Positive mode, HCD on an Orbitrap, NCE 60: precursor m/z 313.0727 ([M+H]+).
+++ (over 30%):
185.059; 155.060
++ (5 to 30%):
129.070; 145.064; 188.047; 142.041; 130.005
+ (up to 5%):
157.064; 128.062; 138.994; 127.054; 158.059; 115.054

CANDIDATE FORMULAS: C9H16F4O5S (-0.1 ppm), C12H14Cl2N6 (-0.9 ppm), C14H13FO7 (+2.9 ppm), C17H13ClN2O2 (-3.6 ppm); 38 CHNOPSFCl formulas within 5 ppm
FORMULA: C17H13ClN2O2
FRAGMENTS: 185.059 C12H9O2+; 145.064 C10H9O+; 129.070 C10H9+
RDBE: 12
GROUPS: amide; methoxy; benzene ring; pyridine; aryl chloride
SMILES: COc1cc2ccccc2cc1C(=O)Nc1ccc(Cl)cn1
